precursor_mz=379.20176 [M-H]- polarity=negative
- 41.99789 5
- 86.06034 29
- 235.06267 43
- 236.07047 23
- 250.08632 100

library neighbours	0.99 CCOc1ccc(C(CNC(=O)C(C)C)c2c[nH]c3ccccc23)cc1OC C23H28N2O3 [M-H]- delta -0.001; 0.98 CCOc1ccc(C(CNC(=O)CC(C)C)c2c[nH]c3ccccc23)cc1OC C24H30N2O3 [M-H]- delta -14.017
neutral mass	380.2100
formula	C23H28N2O3
fragments	250.08632 C16H12NO2-; 86.06034 C4H8NO-; 41.99789 CNO-
smiles	CCCC(=O)NCC(c1ccc(OCC)c(OC)c1)c1c[nH]c2ccccc12
name	N-[2-(4-ethoxy-3-methoxyphenyl)-2-(1H-indol-3-yl)ethyl]butanamide
instrument	Orbitrap ID-X
collision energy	NCE 45
